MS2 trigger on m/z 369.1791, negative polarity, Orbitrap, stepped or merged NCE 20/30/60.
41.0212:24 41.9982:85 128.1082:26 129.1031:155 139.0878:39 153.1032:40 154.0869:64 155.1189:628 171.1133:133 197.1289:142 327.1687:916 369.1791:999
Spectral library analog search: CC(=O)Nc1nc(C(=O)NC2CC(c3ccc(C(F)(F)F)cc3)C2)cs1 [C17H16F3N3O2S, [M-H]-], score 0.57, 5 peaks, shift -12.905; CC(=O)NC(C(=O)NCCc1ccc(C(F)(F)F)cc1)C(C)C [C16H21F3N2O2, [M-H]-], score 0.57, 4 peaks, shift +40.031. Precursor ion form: [M-H]-. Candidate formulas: C17H22N8O2 (-0.5 ppm), C19H25F3N2O2 (-1.2 ppm), C12H22F4N8O (+3.0 ppm); 32 CHNOPSFCl formulas within 5 ppm. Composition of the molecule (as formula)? C19H25F3N2O2. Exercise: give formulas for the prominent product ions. 327.1687 C17H22F3N2O-; 197.1289 C10H17N2O2-; 171.1133 C8H15N2O2-; 155.1189 C8H15N2O-; 129.1031 C6H13N2O-. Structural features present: amide, benzene ring, trifluoromethyl. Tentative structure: CCC(C)C(NC(C)=O)C(=O)NC1CC(c2ccc(C(F)(F)F)cc2)C1.
